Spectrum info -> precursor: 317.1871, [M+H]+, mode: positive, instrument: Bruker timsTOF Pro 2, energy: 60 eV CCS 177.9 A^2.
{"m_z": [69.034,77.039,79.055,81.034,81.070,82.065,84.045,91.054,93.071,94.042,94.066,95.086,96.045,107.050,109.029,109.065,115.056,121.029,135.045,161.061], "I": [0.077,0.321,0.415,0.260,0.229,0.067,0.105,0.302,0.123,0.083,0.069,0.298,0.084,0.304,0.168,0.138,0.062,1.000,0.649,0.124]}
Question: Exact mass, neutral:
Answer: 316.1787
Question: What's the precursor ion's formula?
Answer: C18H25N2O3+
Question: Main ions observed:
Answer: 135.045 C8H7O2+, 121.029 C7H5O2+, 107.050 C7H7O+, 95.086 C7H11+, 91.054 C7H7+, 81.034 C5H5O+, 79.055 C6H7+, 77.039 C6H5+
Question: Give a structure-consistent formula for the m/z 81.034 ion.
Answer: C5H5O+
Question: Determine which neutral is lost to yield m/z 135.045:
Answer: C10H18N2O
Question: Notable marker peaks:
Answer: 77.039 = phenyl
Question: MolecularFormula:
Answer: C18H24N2O3
Question: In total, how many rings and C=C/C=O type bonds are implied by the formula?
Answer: 8
Question: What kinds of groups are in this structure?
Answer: urea; benzene ring; piperidine; pyrrolidine
Question: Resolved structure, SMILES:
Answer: c1ccc2c(c1)OC(CCNC(=O)N1CC3C(C1)C3(C)C)CO2
